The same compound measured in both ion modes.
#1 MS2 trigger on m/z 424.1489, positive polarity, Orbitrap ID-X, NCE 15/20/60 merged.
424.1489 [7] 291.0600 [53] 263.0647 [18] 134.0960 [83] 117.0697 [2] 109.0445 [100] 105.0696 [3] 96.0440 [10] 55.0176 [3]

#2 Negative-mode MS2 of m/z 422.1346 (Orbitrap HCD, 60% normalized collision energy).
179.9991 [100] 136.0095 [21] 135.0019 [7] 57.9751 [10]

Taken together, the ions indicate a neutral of 423.1416 from 424.1489 as [M+H]+, 423.1419 from 422.1346 as [M-H]-.
formula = C23H22FN3O2S
fragments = from the [M+H]+ precursor, 291.0600 C14H12FN2O2S+, 263.0647 C13H12FN2OS+, 134.0960 C9H12N+, 109.0445 C7H6F+, 96.0440 C5H6NO+
smiles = Cc1[nH]c(SCc2ccccc2F)nc(=O)c1CC(=O)N1CCc2ccccc2C1
